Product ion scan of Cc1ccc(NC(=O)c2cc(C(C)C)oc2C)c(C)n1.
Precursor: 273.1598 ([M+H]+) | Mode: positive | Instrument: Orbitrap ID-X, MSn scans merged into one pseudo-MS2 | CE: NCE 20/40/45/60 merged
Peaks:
S [30-100%] at m/z 273.1598	149.0708	123.0916.
M [5-30%] at m/z 151.0752	124.0756	121.0759	96.0807	94.0651	93.0572	80.0494	53.0386	43.0178.
W [0-5%] at m/z 81.0697	81.0573.
